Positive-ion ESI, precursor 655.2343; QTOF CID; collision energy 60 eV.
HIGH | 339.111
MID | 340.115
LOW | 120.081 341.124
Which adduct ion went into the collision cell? [2M+Na]+
Which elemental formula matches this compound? C17H17FN2O3
How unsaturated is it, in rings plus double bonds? 10
Structural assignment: c1cccc(CC(=O)Nc2ccc(F)c(NC(=O)OC)c2)c1C
